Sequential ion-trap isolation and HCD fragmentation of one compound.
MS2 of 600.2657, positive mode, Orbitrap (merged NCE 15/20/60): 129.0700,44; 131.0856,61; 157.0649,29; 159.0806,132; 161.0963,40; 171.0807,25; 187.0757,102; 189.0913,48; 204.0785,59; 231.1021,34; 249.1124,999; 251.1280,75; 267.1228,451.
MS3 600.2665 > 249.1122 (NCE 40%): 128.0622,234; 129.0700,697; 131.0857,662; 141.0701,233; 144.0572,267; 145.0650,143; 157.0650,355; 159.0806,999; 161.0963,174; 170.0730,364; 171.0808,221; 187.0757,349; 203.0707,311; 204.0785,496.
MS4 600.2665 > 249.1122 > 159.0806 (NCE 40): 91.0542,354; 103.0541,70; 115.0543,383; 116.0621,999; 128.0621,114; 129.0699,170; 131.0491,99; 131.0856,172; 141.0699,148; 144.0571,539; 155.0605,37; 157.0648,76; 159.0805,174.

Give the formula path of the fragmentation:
C28H42NO13+ -(C14H25NO9)-> C14H17O4+ -(C3H6O3)-> C11H11O+
Precursor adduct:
[M+NH4]+
What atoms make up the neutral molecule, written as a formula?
C28H38O13
In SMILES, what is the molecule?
COc1cc(C2c3c(cc(OC)c(O)c3OC)CC(COC3OC(CO)C(O)C(O)C3O)C2CO)cc(OC)c1O
